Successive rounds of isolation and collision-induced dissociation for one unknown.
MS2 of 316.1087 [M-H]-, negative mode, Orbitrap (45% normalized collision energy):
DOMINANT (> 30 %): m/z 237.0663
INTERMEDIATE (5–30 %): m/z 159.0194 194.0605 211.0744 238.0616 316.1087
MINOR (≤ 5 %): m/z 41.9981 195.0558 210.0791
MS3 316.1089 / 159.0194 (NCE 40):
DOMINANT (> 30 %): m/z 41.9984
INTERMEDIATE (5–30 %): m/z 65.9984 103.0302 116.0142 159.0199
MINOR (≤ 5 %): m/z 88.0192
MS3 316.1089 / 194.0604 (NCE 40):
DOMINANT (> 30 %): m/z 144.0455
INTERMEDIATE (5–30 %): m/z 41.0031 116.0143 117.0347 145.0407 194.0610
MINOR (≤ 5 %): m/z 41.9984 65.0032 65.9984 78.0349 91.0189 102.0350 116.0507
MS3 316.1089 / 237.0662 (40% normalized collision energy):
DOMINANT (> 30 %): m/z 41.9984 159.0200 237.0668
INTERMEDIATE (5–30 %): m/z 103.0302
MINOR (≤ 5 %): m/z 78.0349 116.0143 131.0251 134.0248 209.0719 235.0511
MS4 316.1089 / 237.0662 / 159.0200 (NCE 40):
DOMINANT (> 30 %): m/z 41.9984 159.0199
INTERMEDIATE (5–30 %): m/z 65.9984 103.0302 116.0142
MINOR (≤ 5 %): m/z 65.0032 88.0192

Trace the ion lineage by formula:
C19H14N3O2-, minus C11H11N gives C8H3N2O2-
C19H14N3O2-, minus C6H6N2O gives C13H8NO-
C19H14N3O2-, minus C5H5N gives C14H9N2O2-, minus C6H6 gives C8H3N2O2-
formula	C19H15N3O2
smiles	O=C(Nc1ccc(NC(=O)c2cccnc2)cc1)c1ccccc1
